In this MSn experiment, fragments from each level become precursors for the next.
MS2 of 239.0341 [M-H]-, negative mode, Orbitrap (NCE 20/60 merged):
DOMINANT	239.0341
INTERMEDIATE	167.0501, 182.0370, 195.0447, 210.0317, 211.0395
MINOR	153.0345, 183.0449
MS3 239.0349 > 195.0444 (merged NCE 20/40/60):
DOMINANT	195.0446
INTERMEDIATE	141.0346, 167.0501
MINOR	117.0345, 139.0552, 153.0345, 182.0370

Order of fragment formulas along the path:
C14H7O4- -(CO2)-> C13H7O2-
MolecularFormula: C14H8O4. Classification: Anthracenes / Anthraquinones. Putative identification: 2,6-Dihydroxyanthraquinone. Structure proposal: O=C1c2ccc(O)cc2C(=O)c2ccc(O)cc21.
